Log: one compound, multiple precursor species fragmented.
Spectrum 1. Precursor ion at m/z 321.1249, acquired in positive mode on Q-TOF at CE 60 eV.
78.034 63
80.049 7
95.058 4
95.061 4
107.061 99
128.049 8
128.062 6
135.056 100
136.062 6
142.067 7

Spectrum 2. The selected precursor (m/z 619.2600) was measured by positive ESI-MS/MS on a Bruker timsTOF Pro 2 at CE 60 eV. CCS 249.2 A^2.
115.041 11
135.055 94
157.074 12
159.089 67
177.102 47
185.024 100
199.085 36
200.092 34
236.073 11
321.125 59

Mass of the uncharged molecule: 298.1357 from 321.1249 as [M+Na]+; 298.1354 from 619.2600 as [2M+Na]+.
Q: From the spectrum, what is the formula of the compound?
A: C14H22N2O3S
Q: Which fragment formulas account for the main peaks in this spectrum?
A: from the [2M+Na]+ precursor, 185.024 C6H10NaO3S+, 177.102 C10H13N2O+, 159.089 C8H12N2Na+, 157.074 C8H10N2Na+, 135.055 C7H7N2O+
Q: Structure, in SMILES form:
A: CC(C)CS(=O)(=O)CC(=O)n1ccccc1=NC(C)C
